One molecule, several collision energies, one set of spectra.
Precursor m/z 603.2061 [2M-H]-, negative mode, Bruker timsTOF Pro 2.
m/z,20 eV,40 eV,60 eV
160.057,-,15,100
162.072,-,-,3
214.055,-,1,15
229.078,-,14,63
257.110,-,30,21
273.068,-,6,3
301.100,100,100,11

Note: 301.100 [C16H14FN2O3-] is the top peak at low CE, replaced by 160.057 [C10H7FN-] once the energy is high.
1. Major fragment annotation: 301.100 C16H14FN2O3-, 229.078 C13H10FN2O-, 160.057 C10H7FN-
2. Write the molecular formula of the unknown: C16H15FN2O3
3. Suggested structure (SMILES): Cc1nc2cc(F)ccc2cc1C(=O)NC1(C(=O)O)CCC1
